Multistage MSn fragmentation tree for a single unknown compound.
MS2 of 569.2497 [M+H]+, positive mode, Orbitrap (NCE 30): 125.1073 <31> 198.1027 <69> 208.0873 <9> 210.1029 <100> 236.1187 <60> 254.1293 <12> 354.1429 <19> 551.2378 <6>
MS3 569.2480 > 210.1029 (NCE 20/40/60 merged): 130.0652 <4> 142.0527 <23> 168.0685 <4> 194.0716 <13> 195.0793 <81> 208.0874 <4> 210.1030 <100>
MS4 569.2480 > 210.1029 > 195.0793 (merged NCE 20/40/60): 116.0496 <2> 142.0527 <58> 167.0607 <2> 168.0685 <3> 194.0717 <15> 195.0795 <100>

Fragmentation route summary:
C29H32F3N6O3+ -(C16H20F3N3O3)-> C13H12N3+ -(CH3)-> C12H9N3+
{"formula": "C29H31F3N6O3", "smiles": "O=C(NCC(=O)N1CCC(NC2CCC(O)(c3ccc(-c4ncccn4)cn3)CC2)C1)c1cccc(C(F)(F)F)c1"}
